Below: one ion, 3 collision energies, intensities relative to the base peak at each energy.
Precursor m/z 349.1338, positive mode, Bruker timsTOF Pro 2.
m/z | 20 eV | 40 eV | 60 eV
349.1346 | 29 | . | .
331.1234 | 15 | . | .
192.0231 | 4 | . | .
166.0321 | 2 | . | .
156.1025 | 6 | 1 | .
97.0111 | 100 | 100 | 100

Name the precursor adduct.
[M+H]+
Which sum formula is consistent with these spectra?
C16H20N4O3S
Which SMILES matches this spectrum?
O=C(O)CCC1CCCN(C(=O)c2cn(Cc3cccs3)nn2)C1
